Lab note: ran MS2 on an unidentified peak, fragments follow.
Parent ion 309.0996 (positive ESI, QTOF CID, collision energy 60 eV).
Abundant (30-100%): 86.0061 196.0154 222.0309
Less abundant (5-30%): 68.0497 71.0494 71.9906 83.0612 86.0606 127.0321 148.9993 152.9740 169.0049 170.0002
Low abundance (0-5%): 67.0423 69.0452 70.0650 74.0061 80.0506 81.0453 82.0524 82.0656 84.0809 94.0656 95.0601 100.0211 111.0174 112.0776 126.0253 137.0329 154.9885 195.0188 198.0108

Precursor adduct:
[M+H]+
Proposed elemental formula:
C11H15F3N4OS
Deduced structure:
FC(F)(F)c1nnc(N2CCN(C3CCOC3)CC2)s1
Compound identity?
1-(oxolan-3-yl)-4-[5-(trifluoromethyl)-1,3,4-thiadiazol-2-yl]piperazine
